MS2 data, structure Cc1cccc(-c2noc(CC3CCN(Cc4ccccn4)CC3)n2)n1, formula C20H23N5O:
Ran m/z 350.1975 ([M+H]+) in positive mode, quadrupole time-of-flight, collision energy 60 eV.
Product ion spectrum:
abundant (above 30% of base peak):
92.050 93.057 134.072
less abundant (5-30%):
80.050 81.058 94.066 96.081 110.097 119.061 121.077 130.066 154.065 156.082 171.092 173.108
CCS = 179.1
